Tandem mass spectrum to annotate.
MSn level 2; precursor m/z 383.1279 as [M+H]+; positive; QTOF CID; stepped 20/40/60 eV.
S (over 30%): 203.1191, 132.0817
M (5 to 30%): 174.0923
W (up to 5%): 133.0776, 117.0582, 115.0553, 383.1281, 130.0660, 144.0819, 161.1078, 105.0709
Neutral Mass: 382.1197
Precursor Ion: C20H20ClN4O2+
Fragments: 174.0923 C11H12NO+; 132.0817 C9H10N+; 117.0582 C8H7N+; 115.0553 C9H7+
Formula: C20H19ClN4O2
Groups: amide, tertiary amine, benzene ring, aryl chloride
Smiles: C1CN(Cc2nc(-c3ccc(Cl)cc3)no2)Cc2cccc(NC(C)=O)c21
Name: N-(2-{[3-(4-chlorophenyl)-1,2,4-oxadiazol-5-yl]methyl}-1,2,3,4-tetrahydroisoquinolin-5-yl)acetamide
